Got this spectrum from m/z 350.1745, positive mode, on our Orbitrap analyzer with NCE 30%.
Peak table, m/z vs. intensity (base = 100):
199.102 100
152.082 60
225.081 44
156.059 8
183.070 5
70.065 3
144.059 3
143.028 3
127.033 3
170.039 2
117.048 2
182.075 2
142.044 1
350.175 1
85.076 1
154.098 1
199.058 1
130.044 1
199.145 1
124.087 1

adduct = [M+H]+
precursor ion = C15H24N7OS+
formula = C15H23N7OS
rdbe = 8
groups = aniline nitrogen; urea; piperazine; pyrazole
smiles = CCc1nsc(N2CCN(C(=O)Nc3cn(C)nc3CC)CC2)n1
